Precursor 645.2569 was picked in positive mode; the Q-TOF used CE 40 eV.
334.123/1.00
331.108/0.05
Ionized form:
[2M+Na]+
Molecular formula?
C16H19F2NO3
Which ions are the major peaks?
334.123 C16H19F2NNaO3+
